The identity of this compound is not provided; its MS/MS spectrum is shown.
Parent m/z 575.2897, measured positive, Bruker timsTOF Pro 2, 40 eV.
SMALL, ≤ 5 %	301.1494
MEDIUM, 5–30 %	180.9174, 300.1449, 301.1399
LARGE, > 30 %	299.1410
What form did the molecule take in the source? [2M+Na]+. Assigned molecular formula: C12H24N2O3S. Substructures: sulfonamide, morpholine. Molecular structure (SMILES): CC1CN(S(=O)(=O)NC2CCCCC2)CC(C)O1.
